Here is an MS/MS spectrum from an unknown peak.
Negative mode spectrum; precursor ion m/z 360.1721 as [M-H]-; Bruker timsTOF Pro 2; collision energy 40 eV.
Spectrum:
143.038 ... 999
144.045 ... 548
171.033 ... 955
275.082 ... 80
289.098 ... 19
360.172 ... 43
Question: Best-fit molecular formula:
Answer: C22H23N3O2
Question: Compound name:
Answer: 1-oxo-N-[1-phenyl-2-(pyrrolidin-1-yl)ethyl]-1,2-dihydroisoquinoline-4-carboxamide
Question: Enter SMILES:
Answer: O=C(NC(CN1CCCC1)c1ccccc1)c1c[nH]c(=O)c2ccccc12
